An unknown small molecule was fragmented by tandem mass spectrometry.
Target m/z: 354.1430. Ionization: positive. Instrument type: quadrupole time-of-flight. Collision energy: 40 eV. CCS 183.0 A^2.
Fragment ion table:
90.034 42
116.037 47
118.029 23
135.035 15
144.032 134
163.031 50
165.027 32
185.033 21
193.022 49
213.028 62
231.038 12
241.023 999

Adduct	[M+H]+
Formula	C17H18F3N3O2
Smiles	C(=O)(c1ccc(-c2noc(C(F)(F)F)n2)cc1)N(CC(C)C)C1CC1
Name	N-cyclopropyl-N-(2-methylpropyl)-4-[5-(trifluoromethyl)-1,2,4-oxadiazol-3-yl]benzamide
